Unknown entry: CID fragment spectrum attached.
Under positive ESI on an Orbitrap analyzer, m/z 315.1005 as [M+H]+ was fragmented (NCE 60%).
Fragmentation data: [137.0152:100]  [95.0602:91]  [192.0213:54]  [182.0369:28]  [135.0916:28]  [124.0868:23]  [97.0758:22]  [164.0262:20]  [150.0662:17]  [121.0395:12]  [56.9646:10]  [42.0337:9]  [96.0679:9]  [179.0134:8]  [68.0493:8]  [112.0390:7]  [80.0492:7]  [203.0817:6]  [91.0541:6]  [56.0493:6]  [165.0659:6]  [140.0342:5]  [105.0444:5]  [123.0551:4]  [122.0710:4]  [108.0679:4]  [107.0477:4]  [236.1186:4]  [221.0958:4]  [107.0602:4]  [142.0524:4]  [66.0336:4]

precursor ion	C16H16ClN4O+
formula	C16H15ClN4O
rdbe	11
groups	amide; benzene ring; indole; pyrazole; aryl chloride
smiles	Cc1cc(Cl)cc2cc(C(=O)N3Cc4cnn(C)c4C3)[nH]c12
